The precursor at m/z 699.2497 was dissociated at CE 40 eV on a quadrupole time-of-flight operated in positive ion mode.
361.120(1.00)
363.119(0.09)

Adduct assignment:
[2M+Na]+
Suggest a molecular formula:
C16H22N2O4S
Formula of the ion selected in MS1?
C32H44N4NaO8S2+
